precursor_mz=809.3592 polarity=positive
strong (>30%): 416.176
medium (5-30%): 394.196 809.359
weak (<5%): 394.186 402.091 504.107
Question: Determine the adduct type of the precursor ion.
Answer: [2M+Na]+
Question: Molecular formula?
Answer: C23H24FN3O2
Question: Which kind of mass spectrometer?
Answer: Bruker timsTOF Pro 2
Question: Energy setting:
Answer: 20 eV
Question: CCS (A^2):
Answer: 264.5
